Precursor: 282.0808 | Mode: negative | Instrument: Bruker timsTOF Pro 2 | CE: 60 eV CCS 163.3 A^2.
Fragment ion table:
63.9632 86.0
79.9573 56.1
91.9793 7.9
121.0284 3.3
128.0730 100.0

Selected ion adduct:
[M-H]-
What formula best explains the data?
C13H17NO4S
Molecular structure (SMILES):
O=C(O)C1CCN(S(=O)(=O)Cc2ccccc2)CC1
